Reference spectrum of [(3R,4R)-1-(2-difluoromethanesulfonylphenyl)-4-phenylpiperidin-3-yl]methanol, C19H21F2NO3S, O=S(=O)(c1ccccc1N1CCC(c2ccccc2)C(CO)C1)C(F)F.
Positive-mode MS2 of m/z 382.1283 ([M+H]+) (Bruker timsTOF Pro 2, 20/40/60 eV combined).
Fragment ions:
n  Ion m/z  Int.
1  91.055  0.18
2  106.065  0.17
3  144.081  0.13
4  145.093  0.12
5  234.040  0.23
6  260.055  0.16
7  382.129  1.00
CCS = 179.6
